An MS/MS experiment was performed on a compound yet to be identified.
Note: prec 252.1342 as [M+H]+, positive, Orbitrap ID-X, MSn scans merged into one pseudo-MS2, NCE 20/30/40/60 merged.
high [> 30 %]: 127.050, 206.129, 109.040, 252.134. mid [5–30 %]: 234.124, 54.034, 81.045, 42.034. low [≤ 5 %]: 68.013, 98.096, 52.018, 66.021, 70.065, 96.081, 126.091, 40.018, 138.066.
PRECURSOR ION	C12H18N3O3+
NEUTRAL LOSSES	H2O (water) to 234.124; CH2O2 (formic acid (or H2O + CO)) to 206.129
FORMULA	C12H17N3O3
RDBE	6
GROUPS	carboxylic acid; amide; piperidine; imidazole
SMILES	Cn1cnc(C(=O)N2CCCC(C)(C(=O)O)C2)c1
